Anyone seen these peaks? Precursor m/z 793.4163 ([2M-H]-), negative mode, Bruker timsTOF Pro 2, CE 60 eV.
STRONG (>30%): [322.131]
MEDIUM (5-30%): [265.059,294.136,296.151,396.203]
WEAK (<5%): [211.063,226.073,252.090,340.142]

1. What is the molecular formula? C21H27N5O3
2. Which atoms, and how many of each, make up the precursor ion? C42H53N10O6-
3. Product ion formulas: 396.203 C21H26N5O3-, 340.142 C17H18N5O3-, 322.131 C17H16N5O2-, 296.151 C16H18N5O-, 294.136 C16H16N5O-
4. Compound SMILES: CC(C)CC(Nc1nc2c(cnn2-c2ccccc2)c(=O)[nH]1)C(=O)OC(C)(C)C
